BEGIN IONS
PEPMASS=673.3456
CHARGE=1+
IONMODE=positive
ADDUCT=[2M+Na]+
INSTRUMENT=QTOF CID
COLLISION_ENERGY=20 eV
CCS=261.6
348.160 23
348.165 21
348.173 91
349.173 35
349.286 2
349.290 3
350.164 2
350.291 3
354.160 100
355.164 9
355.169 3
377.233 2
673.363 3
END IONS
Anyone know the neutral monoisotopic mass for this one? 325.1790. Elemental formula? C19H23N3O2.
